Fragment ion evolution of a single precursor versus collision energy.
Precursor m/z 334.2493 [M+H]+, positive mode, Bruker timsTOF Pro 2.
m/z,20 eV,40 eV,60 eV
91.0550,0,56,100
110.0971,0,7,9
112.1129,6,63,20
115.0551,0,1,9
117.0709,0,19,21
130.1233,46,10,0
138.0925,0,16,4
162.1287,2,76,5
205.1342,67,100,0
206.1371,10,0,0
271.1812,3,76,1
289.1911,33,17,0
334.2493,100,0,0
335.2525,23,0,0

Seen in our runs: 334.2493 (C19H32N3O2+) tops the low-energy scan, 91.0550 (C7H7+) tops the high-energy scan.
FORMULA: C19H31N3O2
SMILES: CN(C)CC(Cc1ccccc1)NC(=O)N1CCCC1C(C)(C)O
NAME: N-[1-(dimethylamino)-3-phenylpropan-2-yl]-2-(2-hydroxypropan-2-yl)pyrrolidine-1-carboxamide
